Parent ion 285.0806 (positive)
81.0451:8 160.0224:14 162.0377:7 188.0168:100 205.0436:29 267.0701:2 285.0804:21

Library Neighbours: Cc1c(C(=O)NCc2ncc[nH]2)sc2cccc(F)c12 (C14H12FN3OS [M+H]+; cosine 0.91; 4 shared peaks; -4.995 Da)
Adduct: [M+H]+
Neutral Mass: 284.0732
Formula: C14H12N4OS
Precursor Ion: C14H13N4OS+
Smiles: O=C(NCc1cc[nH]n1)c1cnc(-c2ccccc2)s1
Instrument: Bruker timsTOF Pro 2
Collision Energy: 20 eV
Ccs: 168.1
